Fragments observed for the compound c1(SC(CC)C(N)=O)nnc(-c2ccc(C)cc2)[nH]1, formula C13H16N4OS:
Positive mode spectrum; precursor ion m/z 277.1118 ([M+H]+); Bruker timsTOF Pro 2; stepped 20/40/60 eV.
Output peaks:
strong (>30%): 118.0655 191.0514 232.0908 [C12H14N3S+]
medium (5-30%): 91.0545 [C7H7+] 260.0858 [C13H14N3OS+] 277.1117 [C13H17N4OS+]
weak (<5%): 73.9934 117.0571 133.0760 193.0538
